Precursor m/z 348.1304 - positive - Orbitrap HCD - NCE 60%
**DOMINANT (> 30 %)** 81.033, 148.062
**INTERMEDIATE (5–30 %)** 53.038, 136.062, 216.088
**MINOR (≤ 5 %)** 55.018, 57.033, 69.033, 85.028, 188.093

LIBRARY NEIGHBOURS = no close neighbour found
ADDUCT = [M+H]+
FORMULA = C15H17N5O5
FRAGMENTS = 216.088 C10H10N5O+; 188.093 C9H10N5+; 148.062 C6H6N5+; 136.062 C5H6N5+; 81.033 C5H5O+; 53.038 C4H5+
NEUTRAL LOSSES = C5H8O4 (an anhydropentose) to 216.088
DIAGNOSTIC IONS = 136.062 = protonated adenine
NP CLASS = Alkaloids / Pseudoalkaloids
SMILES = c1(NCc2ccco2)ncnc2c1ncn2C1OC(CO)C(O)C1O
NAME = Kinetin riboside
REPORTED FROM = Cocos nucifera
